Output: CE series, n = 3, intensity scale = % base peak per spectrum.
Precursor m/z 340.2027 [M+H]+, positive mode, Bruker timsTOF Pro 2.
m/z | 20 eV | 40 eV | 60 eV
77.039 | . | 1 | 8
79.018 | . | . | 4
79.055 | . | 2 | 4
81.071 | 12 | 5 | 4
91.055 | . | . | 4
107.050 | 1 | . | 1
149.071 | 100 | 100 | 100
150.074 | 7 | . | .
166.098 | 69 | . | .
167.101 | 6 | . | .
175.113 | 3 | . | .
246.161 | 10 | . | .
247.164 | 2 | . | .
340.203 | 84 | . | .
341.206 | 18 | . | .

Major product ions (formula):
246.161 C14H20N3O+; 166.098 C8H12N3O+; 149.071 C8H9N2O+; 81.071 C6H9+
Molecular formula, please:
C20H25N3O2
Candidate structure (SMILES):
O=C(NC1CCC(Oc2ccccc2)CC1)c1cc2n(n1)CCCC2
